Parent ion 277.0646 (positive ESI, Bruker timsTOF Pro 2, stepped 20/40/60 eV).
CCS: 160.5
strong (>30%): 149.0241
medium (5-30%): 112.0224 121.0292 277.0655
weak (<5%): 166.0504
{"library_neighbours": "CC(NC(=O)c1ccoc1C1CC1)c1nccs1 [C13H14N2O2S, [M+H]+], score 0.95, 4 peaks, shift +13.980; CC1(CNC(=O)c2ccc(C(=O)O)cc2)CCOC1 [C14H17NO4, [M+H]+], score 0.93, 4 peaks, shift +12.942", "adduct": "[M+H]+", "candidate_formulas": "C6H18ClN4O2PS (-1.2 ppm), C13H12N2O3S (+1.7 ppm), C8H13ClN6OS (+4.8 ppm), C11H9FN6S (-7.3 ppm); 48 CHNOPSFCl formulas within 10 ppm", "formula": "C13H12N2O3S", "smiles": "CC(NC(=O)c1ccc2c(c1)OCO2)c1nccs1"}
